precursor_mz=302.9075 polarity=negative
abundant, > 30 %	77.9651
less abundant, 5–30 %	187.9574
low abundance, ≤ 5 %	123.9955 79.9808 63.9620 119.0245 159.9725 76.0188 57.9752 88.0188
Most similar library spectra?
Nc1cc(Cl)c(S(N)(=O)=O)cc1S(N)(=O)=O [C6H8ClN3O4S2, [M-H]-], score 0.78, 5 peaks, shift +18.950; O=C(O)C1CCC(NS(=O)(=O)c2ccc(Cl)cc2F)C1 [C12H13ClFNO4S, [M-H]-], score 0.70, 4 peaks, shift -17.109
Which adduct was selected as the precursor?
[M-H]-
Formula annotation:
C6H6Cl2N2O4S2
Class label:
Benzene and substituted derivatives / Benzenesulfonamides
Enter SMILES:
NS(=O)(=O)c1cc(Cl)c(Cl)c(S(N)(=O)=O)c1
Identify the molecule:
dichlorphenamide
Which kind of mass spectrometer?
Orbitrap ID-X
CE:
60% (normalized)
